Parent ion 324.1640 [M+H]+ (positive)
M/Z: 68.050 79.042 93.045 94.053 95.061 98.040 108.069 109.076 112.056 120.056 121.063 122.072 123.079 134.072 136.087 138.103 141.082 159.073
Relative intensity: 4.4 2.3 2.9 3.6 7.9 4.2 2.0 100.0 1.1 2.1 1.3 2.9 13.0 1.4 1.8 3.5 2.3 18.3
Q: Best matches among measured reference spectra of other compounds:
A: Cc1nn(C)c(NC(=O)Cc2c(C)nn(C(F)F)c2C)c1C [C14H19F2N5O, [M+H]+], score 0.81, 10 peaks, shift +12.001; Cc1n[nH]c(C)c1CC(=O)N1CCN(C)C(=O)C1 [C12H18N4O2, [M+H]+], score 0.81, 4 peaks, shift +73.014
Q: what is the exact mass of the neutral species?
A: 323.1558
Q: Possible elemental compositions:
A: C14H24ClF2N3O (-2.7 ppm), C15H19F2N5O (+3.0 ppm), C18H18FN5 (+6.5 ppm), C10H22FN7O2S (+8.5 ppm); 25 CHNOPSFCl formulas within 10 ppm
Q: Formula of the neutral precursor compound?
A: C15H19F2N5O
Q: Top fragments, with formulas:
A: 159.073 C7H9F2N2+; 109.076 C6H9N2+; 95.061 C5H7N2+
Q: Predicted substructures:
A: amide; pyridine; pyrazole
Q: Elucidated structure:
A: Cc1nn(C(F)F)c(C)c1CC(=O)Nc1cccnc1N(C)C
Q: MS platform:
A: Bruker timsTOF Pro 2
Q: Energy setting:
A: 60 eV
